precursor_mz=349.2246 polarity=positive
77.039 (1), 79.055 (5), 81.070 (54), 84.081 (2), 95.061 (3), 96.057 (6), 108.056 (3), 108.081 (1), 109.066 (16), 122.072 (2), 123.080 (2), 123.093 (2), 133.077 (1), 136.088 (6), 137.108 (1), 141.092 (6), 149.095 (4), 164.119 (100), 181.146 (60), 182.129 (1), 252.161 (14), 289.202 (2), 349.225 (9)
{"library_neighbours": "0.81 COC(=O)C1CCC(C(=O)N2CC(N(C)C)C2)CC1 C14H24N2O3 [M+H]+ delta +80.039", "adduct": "[M+H]+", "candidate_formulas": "C18H28N4O3 (+3.4 ppm), C18H36O2S2 (+4.7 ppm), C13H28F4N4O2 (+7.1 ppm), C18H31ClF2N2 (+8.4 ppm); 20 CHNOPSFCl formulas within 10 ppm", "formula": "C18H28N4O3", "precursor_ion": "C18H29N4O3+", "smiles": "C1(C(=O)NC2CCCN(c3ccnn3C)C2)CCC(C(=O)OC)CC1", "instrument": "Bruker timsTOF Pro 2", "collision_energy": "40 eV", "ccs": "178.6"}
